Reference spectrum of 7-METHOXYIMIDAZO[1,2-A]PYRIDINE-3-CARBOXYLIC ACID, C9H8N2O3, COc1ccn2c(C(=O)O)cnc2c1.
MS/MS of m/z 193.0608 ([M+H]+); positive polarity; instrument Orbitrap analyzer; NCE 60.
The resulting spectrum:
79.0416 (5), 93.0209 (3), 104.0368 (3, C6H4N2+), 105.0448 (7, C6H5N2+), 106.0525 (100, C6H6N2+), 108.0443 (3), 126.0549 (12), 133.0397 (8, C7H5N2O+), 134.0474 (51, C7H6N2O+), 149.0709 (9, C8H9N2O+), 150.0424 (70, C7H6N2O2+), 178.0374 (9, C8H6N2O3+)
